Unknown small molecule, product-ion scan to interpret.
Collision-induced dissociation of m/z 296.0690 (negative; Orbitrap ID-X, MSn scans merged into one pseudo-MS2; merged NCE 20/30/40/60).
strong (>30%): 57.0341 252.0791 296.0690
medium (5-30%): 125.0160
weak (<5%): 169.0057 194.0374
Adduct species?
[M-H]-
Mass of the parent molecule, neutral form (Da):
297.0768
Assign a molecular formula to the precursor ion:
C14H15ClNO4-
Annotated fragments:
252.0791 C13H15ClNO2-, 125.0160 C7H6Cl-, 57.0341 C3H5O-
The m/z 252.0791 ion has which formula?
C13H15ClNO2-
Characteristic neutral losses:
CO2 (carbon dioxide) to 252.0791
Which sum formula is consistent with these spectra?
C14H16ClNO4
In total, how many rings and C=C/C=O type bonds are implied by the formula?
7
Detected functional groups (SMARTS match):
carboxylic acid, amide, benzene ring, morpholine, aryl chloride
Common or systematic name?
2-[4-(2-chloro-3-methylbenzoyl)morpholin-3-yl]acetic acid
Identify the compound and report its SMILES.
Cc1cccc(C(=O)N2CCOCC2CC(=O)O)c1Cl
